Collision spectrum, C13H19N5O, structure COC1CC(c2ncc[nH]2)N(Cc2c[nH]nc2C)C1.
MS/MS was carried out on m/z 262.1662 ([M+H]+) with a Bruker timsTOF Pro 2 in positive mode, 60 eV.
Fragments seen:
MAJOR [>30%]: 68.0497 69.0450 95.0605. MODERATE [5-30%]: 100.0755. MINOR [<5%]: 66.0348.
